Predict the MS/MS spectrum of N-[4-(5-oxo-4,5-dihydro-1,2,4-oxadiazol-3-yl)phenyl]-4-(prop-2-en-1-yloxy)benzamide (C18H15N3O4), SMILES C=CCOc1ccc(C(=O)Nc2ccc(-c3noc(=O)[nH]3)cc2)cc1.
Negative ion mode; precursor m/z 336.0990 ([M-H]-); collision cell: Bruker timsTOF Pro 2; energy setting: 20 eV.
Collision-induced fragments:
BIG PEAKS at m/z 336.0993 [C18H14N3O4-]; 175.0387; 295.0605 [C15H9N3O4-].
MID-SIZE PEAKS at m/z 292.1092 [C17H14N3O2-]; 293.0939; 132.0571 [C7H6N3-].
SMALL PEAKS at m/z 133.0659 [C9H9O-]; 252.0535; 158.0361 [C8H4N3O-].
Ion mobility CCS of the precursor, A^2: 190.3
